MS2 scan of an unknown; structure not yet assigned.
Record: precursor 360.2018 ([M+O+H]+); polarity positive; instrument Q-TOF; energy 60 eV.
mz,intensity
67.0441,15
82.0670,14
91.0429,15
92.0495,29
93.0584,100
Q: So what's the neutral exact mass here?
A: 343.2008
Q: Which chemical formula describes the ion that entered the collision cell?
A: C18H26N5O3+
Q: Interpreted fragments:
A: 93.0584 C6H7N+, 92.0495 C6H6N+, 91.0429 C6H5N+, 82.0670 C5H8N+
Q: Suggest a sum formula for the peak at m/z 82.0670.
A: C5H8N+
Q: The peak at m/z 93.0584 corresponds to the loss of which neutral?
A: C12H19N4O3
Q: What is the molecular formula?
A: C18H25N5O2
Q: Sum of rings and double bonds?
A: 9
Q: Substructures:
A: tertiary amine; urea; pyridine; piperidine
Q: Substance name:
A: 3-[(3,5-dimethyl-1,2-oxazol-4-yl)methyl]-1-{1-[(pyridin-2-yl)methyl]piperidin-4-yl}urea
Q: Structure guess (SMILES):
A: Cc1noc(C)c1CNC(=O)NC1CCN(Cc2ccccn2)CC1
